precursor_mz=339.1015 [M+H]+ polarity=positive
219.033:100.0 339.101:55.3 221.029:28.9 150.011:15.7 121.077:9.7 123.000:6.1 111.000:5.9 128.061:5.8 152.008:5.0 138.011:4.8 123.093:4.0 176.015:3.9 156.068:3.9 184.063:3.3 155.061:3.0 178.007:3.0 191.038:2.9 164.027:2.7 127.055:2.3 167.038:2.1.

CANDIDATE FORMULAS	C18H15ClN4O (+2.3 ppm), C14H23ClO5S (-3.7 ppm), C13H15FN6O2S (-5.6 ppm); 95 CHNOPSFCl formulas within 10 ppm
FORMULA	C18H15ClN4O
PRECURSOR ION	C18H16ClN4O+
RDBE	13
NAME	1-(4-chlorophenyl)-3-methyl-4-{1H,2H,3H-pyrrolo[3,2-c]pyridine-1-carbonyl}-1H-pyrazole
SMILES	Cc1nn(-c2ccc(Cl)cc2)cc1C(=O)N1CCc2cnccc21
INSTRUMENT	Bruker timsTOF Pro 2
COLLISION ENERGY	stepped 20/40/60 eV
CCS	188.7
